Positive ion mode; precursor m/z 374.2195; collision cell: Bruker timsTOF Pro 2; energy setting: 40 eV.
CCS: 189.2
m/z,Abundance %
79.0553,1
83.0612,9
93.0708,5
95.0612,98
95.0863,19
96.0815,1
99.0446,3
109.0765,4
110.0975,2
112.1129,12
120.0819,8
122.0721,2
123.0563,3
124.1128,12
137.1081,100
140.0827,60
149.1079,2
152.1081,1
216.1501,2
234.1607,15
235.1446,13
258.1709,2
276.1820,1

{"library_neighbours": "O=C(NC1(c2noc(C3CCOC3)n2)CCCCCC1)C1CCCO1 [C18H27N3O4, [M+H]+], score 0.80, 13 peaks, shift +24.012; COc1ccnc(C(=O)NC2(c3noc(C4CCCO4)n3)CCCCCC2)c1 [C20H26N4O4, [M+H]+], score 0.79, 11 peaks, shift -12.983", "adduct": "[M+H]+", "formula": "C19H27N5O3", "fragments": "234.1607 C13H20N3O+; 140.0827 C6H10N3O+; 137.1081 C8H13N2+; 95.0863 C7H11+; 95.0612 C5H7N2+", "groups": "amide; pyrazole", "smiles": "Cc1cnn(CC(=O)NC2(c3noc(C4CCOC4)n3)CCCCCC2)c1"}
